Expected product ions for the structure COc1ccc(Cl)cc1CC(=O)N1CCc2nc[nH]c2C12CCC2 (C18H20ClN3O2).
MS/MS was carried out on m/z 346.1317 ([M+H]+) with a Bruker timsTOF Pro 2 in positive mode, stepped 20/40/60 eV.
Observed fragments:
BIG PEAKS (30-100%): 346.1320 [C18H21ClN3O2+]	147.0927 | MID-SIZE PEAKS (5-30%): 164.1193	155.0270 [C8H8ClO+]	135.0926	132.0692	125.0162 [C7H6Cl+]	119.0619
Collision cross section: 176.0
